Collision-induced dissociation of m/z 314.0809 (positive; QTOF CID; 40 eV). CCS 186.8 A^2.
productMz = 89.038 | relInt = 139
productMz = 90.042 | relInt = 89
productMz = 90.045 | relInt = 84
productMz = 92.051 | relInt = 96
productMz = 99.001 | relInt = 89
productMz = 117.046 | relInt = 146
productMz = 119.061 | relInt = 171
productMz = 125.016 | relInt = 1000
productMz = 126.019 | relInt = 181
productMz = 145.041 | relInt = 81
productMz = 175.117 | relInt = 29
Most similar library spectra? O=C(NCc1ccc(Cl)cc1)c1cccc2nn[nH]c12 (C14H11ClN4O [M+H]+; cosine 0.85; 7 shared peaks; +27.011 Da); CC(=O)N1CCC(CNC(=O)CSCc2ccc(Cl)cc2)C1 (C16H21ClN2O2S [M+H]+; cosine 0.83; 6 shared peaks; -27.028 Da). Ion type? [M+H]+. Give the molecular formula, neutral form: C15H12ClN5O. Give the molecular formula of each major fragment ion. 125.016 C7H6Cl+; 92.051 C6H6N+; 90.045 C7H6+; 89.038 C7H5+. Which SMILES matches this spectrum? O=C(NCc1ccc(Cl)cc1)c1cccc(-n2cnnn2)c1.
